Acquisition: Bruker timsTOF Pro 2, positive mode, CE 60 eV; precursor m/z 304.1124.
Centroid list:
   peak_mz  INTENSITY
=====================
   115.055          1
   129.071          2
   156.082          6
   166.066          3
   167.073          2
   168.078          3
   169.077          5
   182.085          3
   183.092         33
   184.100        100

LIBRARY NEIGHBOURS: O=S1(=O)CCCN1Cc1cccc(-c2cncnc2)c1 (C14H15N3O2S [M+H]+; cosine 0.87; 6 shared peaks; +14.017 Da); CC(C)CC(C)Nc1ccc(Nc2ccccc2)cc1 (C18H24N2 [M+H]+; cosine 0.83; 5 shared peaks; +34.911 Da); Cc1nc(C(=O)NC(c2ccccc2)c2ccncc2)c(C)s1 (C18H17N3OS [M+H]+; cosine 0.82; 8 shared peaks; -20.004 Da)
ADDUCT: [M+H]+
CANDIDATE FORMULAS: C15H17N3O2S (+3.2 ppm), C13H19FNO4P (+5.1 ppm), C10H23FNO4PS (-6.0 ppm), C12H15F2N3O4 (+6.8 ppm); 45 CHNOPSFCl formulas within 10 ppm
FORMULA: C15H17N3O2S
FRAGMENTS: 184.100 C12H12N2+; 183.092 C12H11N2+; 156.082 C11H10N+
SMILES: Nc1cncc(-c2cccc(CN3CCCS3(=O)=O)c2)c1
